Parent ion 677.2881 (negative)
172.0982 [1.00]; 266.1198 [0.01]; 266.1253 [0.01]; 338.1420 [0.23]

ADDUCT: [2M-H]-
FORMULA: C17H22FNO5
PRECURSOR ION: C34H43F2N2O10-
GROUPS: carboxylic acid; amide; methoxy; benzene ring; aryl fluoride
SMILES: COc1ccc(CC(=O)N(CCC(=O)O)CC2CCCO2)cc1F
NAME: 3-[2-(3-fluoro-4-methoxyphenyl)-N-[(oxolan-2-yl)methyl]acetamido]propanoic acid
INSTRUMENT: Bruker timsTOF Pro 2
COLLISION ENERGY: 40 eV
CCS: 248.7
